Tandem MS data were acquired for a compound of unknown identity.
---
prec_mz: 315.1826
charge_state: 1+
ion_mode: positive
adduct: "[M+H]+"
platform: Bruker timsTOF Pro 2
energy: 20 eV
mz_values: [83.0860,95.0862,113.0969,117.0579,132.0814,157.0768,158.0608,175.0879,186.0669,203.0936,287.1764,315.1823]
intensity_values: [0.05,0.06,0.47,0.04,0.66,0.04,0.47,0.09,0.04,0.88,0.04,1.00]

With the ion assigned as [M+H]+, the free molecule has mass 315.1826 - 1.0073 = 314.1753.
Considering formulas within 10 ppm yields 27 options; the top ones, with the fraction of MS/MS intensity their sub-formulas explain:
C9H24ClFN8O +2.4 ppm, 72%
C8H24FN8O2P +3.0 ppm, 100%
C17H22N4O2 +3.3 ppm, 100%
C17H30OS2 +4.8 ppm, 52%
C12H23ClN8 +6.1 ppm, 81%
Equal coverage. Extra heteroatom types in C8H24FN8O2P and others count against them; C17H22N4O2 stands (+3.3 ppm, RDBE 9).
Main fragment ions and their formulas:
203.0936 C10H11N4O+, loss of C7H12O
186.0669 C10H8N3O+, loss of C7H15NO
113.0969 C7H13O+, loss of C10H10N4O
95.0862 C7H11+, loss of C10H12N4O2
83.0860 C6H11+, loss of C11H12N4O2
Likely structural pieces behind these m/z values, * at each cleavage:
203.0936 *NC(=O)c1cn(-c2ccc(C)cc2)nn1
186.0669 *C(=O)c1cn(-c2ccc(C)cc2)nn1
113.0969 *C1(CCC)CCOC1
With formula C17H22N4O2, the structure that explains the spectrum is CCCC1(NC(=O)c2cn(-c3ccc(C)cc3)nn2)CCOC1.
